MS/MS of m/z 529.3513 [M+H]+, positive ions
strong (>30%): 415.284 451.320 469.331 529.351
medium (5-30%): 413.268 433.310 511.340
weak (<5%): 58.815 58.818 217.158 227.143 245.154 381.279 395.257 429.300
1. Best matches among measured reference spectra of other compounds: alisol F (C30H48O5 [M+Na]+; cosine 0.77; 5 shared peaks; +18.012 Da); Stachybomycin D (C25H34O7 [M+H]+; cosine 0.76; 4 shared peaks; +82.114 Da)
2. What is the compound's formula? C32H48O6
3. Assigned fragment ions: 469.331 C30H45O4+; 451.320 C30H43O3+; 415.284 C26H39O4+
4. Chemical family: Lipids and lipid-like molecules / Prenol lipids
5. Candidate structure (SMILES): CC(=O)OC(CC(C)C1=C2CC(O)C3C4(C)CCC(=O)C(C)(C)C4CCC3(C)C2(C)CC1=O)C1OC1(C)C
6. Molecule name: Alisol C monoacetate
7. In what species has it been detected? Alisma plantago-aquatica
8. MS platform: Orbitrap ID-X
9. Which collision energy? NCE 20%
